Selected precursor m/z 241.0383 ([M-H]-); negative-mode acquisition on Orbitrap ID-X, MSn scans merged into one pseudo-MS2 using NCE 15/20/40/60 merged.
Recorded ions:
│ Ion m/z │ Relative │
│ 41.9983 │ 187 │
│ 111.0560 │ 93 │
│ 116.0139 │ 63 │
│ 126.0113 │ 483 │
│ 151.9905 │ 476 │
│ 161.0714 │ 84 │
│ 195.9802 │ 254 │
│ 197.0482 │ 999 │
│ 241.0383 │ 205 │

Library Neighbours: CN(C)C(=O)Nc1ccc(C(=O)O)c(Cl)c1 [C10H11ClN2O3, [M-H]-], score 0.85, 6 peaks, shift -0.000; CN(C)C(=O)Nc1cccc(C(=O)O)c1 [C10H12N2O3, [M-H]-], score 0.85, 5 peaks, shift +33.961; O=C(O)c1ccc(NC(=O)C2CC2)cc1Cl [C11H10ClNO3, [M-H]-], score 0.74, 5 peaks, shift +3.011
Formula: C10H11ClN2O3
Fragments: 197.0482 C9H10ClN2O-, 195.9802 C8H3ClNO3-, 151.9905 C7H3ClNO-, 126.0113 C6H5ClN-, 41.9983 CNO-
Neutral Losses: CO2 (carbon dioxide) to 197.0482, C2H7N (dimethylamine or ethylamine) to 195.9802
Smiles: CN(C)C(=O)Nc1ccc(Cl)c(C(=O)O)c1
